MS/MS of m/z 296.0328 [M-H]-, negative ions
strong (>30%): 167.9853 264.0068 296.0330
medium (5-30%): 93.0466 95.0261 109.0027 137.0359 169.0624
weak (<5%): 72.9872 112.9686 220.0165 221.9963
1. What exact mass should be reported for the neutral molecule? 297.0395
2. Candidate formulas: C9H8ClF4N5 (-1.2 ppm), C9H10F3N3O3S (+2.0 ppm), C9H7F4N3O4 (+9.5 ppm); 57 CHNOPSFCl formulas within 10 ppm
3. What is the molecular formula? C9H10F3N3O3S
4. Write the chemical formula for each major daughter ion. 264.0068 C8H5F3N3O2S-; 167.9853 C3HF3N3S-
5. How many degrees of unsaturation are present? 5
6. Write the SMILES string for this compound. COC(=O)CCCC(=O)Nc1nnc(C(F)(F)F)s1
7. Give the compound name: methyl 4-{[5-(trifluoromethyl)-1,3,4-thiadiazol-2-yl]carbamoyl}butanoate
8. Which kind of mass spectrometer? Bruker timsTOF Pro 2
9. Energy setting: 20/40/60 eV combined
10. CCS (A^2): 160.8
